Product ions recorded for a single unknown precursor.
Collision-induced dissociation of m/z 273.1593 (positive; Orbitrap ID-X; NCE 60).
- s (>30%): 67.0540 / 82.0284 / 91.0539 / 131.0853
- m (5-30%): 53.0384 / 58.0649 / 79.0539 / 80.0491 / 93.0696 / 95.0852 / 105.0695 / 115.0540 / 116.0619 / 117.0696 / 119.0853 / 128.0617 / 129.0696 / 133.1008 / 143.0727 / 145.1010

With [M+H-H2O]+ as the ion type, we get M = 273.1593 + 17.0033 = 290.1626.
A 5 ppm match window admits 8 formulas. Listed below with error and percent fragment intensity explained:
C11H23ClN6O +1.4 ppm, 45%
C16H22N2O3 -1.6 ppm, 100%
C10H23N6O2P +2.0 ppm, 91%
C9H19FN8O2 +3.8 ppm, 97%
C9H22N8OS -3.9 ppm, 51%
Result: C16H22N2O3 (-1.6 ppm, RDBE 7). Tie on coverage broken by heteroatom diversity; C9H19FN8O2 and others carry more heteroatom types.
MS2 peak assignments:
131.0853 C10H11+, loss of C6H10N2O2
117.0696 C9H9+, loss of C7H12N2O2
105.0695 C8H9+, loss of C8H12N2O2
95.0852 C7H11+, loss of C9H10N2O2
91.0539 C7H7+, loss of C9H14N2O2
82.0284 C4H4NO+, loss of C12H17NO
67.0540 C5H7+, loss of C11H14N2O2
Substructure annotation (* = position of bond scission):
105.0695 *CC=CC=CC=C(*)C
95.0852 *C=CC=CC=C(*)C
91.0539 *C=CC=CC=C(*)C
82.0284 *Cc1cnco1
Primary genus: Streptomyces
Our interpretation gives Phthoxazolin (C16H22N2O3): CC(=CC=CC=CCc1cnco1)C(O)C(C)(C)C(N)=O
